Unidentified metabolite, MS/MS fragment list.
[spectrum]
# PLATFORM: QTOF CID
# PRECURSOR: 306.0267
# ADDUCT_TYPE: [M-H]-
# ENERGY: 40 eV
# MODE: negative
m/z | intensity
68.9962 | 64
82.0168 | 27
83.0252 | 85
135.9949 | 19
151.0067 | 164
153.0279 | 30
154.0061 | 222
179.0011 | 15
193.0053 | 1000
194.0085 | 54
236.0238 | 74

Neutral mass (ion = [M-H]-): 306.0267 + 1.0073 = 307.0340 Da.
Taking C11H9ClF3N3O2 from the 65 candidates at 10 ppm (+1.4 ppm error, RDBE 7).
Formulas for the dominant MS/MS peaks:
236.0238 C10H7ClN3O2-, loss of CHF3
154.0061 C5HFN3O2-, loss of C6H7ClF2
151.0067 C7H4ClN2-, loss of C4H4F3NO2
83.0252 C3H3N2O-, loss of C8H5ClF3NO
68.9962 CF3-, loss of C10H8ClN3O2
The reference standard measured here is (2R)-3-{[5-(3-chlorophenyl)-1,3,4-oxadiazol-2-yl]amino}-1,1,1-trifluoropropan-2-ol, C11H9ClF3N3O2, c1ccc(Cl)cc1-c1nnc(NCC(O)C(F)(F)F)o1.
